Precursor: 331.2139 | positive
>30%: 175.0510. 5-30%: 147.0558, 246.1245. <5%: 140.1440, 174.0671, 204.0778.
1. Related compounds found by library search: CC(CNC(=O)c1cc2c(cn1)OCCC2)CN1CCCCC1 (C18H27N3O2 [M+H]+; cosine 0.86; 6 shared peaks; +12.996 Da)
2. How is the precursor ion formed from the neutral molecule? [M+H]+
3. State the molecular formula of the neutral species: C18H26N4O2
4. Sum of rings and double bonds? 8
5. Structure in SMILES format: CC(CNC(=O)c1cn(C)nc1-c1ccoc1)CN1CCCCC1
6. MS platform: Bruker timsTOF Pro 2
7. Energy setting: 40 eV
8. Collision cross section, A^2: 180.0
